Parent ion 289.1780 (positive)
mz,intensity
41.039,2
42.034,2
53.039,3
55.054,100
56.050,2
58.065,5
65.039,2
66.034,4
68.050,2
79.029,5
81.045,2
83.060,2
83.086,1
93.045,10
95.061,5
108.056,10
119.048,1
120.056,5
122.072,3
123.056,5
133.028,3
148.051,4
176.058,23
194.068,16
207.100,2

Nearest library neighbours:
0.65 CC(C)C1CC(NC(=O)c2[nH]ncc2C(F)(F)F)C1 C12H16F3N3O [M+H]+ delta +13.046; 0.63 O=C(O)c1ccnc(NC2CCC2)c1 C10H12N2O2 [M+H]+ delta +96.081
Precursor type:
[M+H]+
MONOISOTOPIC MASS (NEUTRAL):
288.1699
Neutral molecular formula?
C14H20N6O
Precursor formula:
C14H21N6O+
Elucidated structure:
CN(C(=O)c1n[nH]nc1-c1ccnn1C)C1CC(C)(C)C1
Which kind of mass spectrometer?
Orbitrap ID-X
CE:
60% (normalized)
